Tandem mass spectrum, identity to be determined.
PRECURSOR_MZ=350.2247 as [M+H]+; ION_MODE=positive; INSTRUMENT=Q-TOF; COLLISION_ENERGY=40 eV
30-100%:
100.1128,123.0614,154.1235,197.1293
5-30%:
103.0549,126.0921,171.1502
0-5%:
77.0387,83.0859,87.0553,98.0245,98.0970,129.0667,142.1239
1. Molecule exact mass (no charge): 349.2166
2. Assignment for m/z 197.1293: C10H17N2O2+
3. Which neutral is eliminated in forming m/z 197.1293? C9H12FN
4. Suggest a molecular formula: C19H28FN3O2
5. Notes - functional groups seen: amide; urea; benzene ring; aryl fluoride
6. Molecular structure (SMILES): CC(c1ccccc1F)N(C)C(=O)NCCC(=O)N1CCCCCC1
7. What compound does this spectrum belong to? 1-[3-(azepan-1-yl)-3-oxopropyl]-3-[1-(2-fluorophenyl)ethyl]-3-methylurea
